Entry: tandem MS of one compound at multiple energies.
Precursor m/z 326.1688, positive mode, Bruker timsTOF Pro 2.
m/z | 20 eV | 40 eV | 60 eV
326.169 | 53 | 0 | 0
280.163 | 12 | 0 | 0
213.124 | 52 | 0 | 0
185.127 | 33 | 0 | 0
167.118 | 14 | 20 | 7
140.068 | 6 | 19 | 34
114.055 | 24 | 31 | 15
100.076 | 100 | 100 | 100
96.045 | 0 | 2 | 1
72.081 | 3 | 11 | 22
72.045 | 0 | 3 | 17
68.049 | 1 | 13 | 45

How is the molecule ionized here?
[M+H]+
Which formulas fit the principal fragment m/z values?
280.163 C12H21F3N3O+, 213.124 C10H17N2O3+, 185.127 C7H16F3N2+, 167.118 C9H15N2O+, 140.068 C5H9F3N+, 114.055 C5H8NO2+, 100.076 C5H10NO+, 72.081 C4H10N+
Best-fit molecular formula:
C13H22F3N3O3
Top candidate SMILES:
CCN(CCN(C)CC(F)(F)F)C(=O)C1CCC(C(=O)O)N1
